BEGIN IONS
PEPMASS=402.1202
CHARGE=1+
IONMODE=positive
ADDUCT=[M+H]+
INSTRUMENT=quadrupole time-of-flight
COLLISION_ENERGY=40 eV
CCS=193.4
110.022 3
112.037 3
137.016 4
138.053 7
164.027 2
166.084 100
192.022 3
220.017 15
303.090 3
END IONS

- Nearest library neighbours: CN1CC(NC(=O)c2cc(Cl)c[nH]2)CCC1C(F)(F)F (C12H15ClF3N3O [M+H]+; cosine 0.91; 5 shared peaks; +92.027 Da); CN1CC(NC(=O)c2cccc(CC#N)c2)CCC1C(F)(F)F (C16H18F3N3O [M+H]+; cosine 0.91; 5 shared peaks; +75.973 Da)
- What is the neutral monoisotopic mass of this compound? 401.1118
- Possible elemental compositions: C18H19ClF3N3O2 (+2.8 ppm), C20H19NO8 (+4.6 ppm), C14H26ClFN3O3PS (+6.0 ppm); 160 CHNOPSFCl formulas within 10 ppm
- Formula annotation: C18H19ClF3N3O2
- Top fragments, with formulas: 303.090 C16H16ClN2O2+; 220.017 C11H7ClNO2+; 166.084 C7H11F3N+; 138.053 C5H7F3N+; 110.022 C3H3F3N+
- RDBE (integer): 9
- What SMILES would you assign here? O=C(Cc1coc(-c2ccc(Cl)cc2)n1)NC1CCCN(CC(F)(F)F)C1
